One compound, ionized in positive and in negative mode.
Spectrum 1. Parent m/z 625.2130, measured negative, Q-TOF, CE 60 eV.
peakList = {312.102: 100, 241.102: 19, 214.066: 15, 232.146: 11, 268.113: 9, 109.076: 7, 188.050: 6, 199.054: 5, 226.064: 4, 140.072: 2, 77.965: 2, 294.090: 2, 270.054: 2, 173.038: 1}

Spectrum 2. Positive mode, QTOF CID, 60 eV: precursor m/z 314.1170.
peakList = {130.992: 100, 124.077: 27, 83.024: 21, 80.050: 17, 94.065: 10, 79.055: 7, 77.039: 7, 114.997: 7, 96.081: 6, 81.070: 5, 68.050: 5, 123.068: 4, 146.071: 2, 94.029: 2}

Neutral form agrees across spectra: 313.1101 from 625.2130 as [2M-H]-; 313.1097 from 314.1170 as [M+H]+.
Which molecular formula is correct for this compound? C13H19N3O4S. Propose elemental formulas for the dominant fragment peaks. from the [2M-H]- precursor, 312.102 C13H18N3O4S-, 268.113 C12H18N3O2S-, 199.054 C8H11N2O2S-, 188.050 C6H10N3O2S-, 109.076 C6H9N2-. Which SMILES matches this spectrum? CC(C)n1cc(S(=O)(=O)N2C3CCC2C(C(=O)O)C3)cn1. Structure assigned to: 7-{[1-(propan-2-yl)-1H-pyrazol-4-yl]sulfonyl}-7-azabicyclo[2.2.1]heptane-2-carboxylic acid.
